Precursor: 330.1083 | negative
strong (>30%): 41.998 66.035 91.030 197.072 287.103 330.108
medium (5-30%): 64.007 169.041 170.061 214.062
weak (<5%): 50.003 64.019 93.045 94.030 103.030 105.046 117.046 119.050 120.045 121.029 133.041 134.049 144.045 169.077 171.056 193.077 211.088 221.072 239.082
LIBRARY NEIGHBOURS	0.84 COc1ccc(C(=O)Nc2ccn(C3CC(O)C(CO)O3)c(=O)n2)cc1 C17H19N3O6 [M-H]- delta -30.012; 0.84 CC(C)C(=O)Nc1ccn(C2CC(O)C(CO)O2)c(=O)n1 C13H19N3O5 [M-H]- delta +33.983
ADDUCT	[M-H]-
CANDIDATE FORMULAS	C11H26ClN3O2S2 (+0.2 ppm), C9H22FN5O3S2 (+2.3 ppm), C16H17N3O5 (-3.8 ppm); 26 CHNOPSFCl formulas within 5 ppm
FORMULA	C16H17N3O5
PRECURSOR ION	C16H16N3O5-
FRAGMENTS	287.103 C15H15N2O4-; 91.030 C5H3N2-; 41.998 CNO-
NAME	N4-Benzoyl-2'-deoxycytidine
SMILES	O=C(Nc1ccn(C2CC(O)C(CO)O2)c(=O)n1)c1ccccc1
INSTRUMENT	Orbitrap ID-X, MSn scans merged into one pseudo-MS2
COLLISION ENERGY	NCE 20/30/40/60 merged
